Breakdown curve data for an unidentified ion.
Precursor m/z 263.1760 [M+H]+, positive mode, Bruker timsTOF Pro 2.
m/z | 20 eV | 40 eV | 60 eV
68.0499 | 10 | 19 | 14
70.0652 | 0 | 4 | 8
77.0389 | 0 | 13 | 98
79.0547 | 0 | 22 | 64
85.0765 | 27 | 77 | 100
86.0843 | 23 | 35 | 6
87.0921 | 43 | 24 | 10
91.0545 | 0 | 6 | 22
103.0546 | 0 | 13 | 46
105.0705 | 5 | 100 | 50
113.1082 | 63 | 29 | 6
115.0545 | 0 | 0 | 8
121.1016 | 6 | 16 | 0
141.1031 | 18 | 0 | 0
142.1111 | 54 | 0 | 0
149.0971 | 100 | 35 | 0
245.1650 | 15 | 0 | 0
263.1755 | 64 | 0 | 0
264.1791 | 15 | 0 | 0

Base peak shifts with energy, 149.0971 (C10H13O+) first, then 85.0765 (C4H9N2+) at the top of the ramp.
Question: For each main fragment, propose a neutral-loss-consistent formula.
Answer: 245.1650 C15H21N2O+; 149.0971 C10H13O+; 142.1111 C7H14N2O+; 141.1031 C7H13N2O+; 121.1016 C9H13+; 113.1082 C6H13N2+; 105.0705 C8H9+; 103.0546 C8H7+
Question: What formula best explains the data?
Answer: C15H22N2O2
Question: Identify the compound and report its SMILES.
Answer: Cc1ccc(OC(C)C(=O)N2CCNCC2)c(C)c1
Question: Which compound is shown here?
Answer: 2-(2,4-dimethylphenoxy)-1-(piperazin-1-yl)propan-1-one
